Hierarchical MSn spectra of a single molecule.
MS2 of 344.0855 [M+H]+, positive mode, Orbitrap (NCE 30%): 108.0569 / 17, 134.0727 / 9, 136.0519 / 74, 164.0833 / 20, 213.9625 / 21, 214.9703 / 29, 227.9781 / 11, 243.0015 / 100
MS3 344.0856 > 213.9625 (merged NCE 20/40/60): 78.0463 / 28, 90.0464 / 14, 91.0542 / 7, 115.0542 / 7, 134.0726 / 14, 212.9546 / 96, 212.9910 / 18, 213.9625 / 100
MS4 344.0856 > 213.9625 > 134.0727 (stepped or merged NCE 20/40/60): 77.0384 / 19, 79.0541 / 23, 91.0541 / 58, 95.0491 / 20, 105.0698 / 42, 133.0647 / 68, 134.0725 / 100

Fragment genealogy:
C15H23BrNO3+ -(C7H16NO)-> C8H7BrO2+
What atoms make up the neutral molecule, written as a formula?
C15H22BrNO3
Annotated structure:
CCOc1c(CNCC2CCCO2)cc(Br)cc1OC
